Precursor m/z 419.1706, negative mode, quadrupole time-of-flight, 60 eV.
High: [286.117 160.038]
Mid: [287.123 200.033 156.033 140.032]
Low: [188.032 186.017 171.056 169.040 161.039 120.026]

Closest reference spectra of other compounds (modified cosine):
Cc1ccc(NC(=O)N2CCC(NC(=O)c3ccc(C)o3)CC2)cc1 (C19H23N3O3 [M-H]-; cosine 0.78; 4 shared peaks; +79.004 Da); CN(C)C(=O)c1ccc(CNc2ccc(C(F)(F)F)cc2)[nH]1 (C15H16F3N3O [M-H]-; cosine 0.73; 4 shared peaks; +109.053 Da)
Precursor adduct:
[M-H]-
Predicted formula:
C21H23F3N4O2
Resolved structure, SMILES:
O=C(CN1CCN(C(=O)NCc2ccccc2)CC1)Nc1ccccc1C(F)(F)F
